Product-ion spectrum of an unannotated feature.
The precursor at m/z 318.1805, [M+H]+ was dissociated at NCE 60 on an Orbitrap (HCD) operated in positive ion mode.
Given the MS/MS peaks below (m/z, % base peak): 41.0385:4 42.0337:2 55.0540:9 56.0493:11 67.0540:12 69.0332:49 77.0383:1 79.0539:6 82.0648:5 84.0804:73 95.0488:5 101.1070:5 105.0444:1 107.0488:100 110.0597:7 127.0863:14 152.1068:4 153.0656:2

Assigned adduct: [M+H]+. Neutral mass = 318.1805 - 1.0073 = 317.1732 Da.
Mass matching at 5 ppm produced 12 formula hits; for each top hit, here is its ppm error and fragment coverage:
C12H24ClN7O +0.4 ppm, 100%
C11H24N7O2P +1.0 ppm, 100%
C17H23N3O3 -2.3 ppm, 100%
C10H20FN9O2 +2.6 ppm, 100%
Tie-break: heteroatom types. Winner C17H23N3O3 (-2.3 ppm, RDBE 8); runner-up C12H24ClN7O needs more element kinds.
Top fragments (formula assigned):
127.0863 C6H11N2O+, loss of C11H13NO2
107.0488 C7H7O+, loss of C10H17N3O2
84.0804 C5H10N+, loss of C12H14N2O3; tetrahydropyridinium (piperidine type)
69.0332 C4H5O+, loss of C13H19N3O2
67.0540 C5H7+, loss of C12H17N3O3
Substructures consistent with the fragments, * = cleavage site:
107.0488 *Cc1cccc(O)c1
84.0804 *C1CCN(*)CC1
69.0332 *C(=O)C1CC1
The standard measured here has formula C17H23N3O3 and structure c1(CNC(=O)NC2CCN(C(=O)C3CC3)CC2)cccc(O)c1.
